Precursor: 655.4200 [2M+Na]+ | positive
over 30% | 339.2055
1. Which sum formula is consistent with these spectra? C19H28N2O2
2. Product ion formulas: 339.2055 C19H28N2NaO2+
3. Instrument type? Bruker timsTOF Pro 2
4. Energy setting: 60 eV
5. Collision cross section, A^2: 247.2
